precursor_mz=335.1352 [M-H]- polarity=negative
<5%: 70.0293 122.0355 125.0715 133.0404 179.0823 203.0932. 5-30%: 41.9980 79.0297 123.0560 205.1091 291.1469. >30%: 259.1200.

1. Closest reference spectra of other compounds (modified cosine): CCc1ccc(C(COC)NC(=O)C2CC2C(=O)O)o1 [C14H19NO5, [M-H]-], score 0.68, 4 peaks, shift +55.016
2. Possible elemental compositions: C18H25ClN2S (-0.7 ppm), C15H20N4O5 (-2.7 ppm), C19H20N4S (+4.8 ppm); 22 CHNOPSFCl formulas within 5 ppm
3. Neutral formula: C15H20N4O5
4. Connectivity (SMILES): COCCC(=O)N1CCC(NC(=O)c2cnc(C(=O)O)cn2)CC1
5. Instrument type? Orbitrap ID-X
6. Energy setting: NCE 30
